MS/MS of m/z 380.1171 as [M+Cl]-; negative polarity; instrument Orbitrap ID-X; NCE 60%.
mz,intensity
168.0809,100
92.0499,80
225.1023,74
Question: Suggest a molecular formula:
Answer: C21H19N3O2
Question: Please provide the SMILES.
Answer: CN(C(=O)c1cccc(NC(=O)Nc2ccccc2)c1)c1ccccc1
Question: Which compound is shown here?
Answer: 3-[(anilinocarbonyl)amino]-N-methyl-N-phenylbenzamide
